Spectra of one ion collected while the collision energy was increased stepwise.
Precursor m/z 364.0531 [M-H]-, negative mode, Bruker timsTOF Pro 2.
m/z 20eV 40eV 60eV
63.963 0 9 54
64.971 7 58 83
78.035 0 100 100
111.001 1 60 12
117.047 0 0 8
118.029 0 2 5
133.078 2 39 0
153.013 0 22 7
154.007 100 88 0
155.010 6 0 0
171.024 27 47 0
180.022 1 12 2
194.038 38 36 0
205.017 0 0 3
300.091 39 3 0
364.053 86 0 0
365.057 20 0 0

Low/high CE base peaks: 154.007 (C7H5ClNO-) / 78.035 (C5H4N-).
FORMULA	C16H16ClN3O3S
SMILES	O=C(c1cccc(Cl)c1)N1CC(S(=O)(=O)NCc2cccnc2)C1
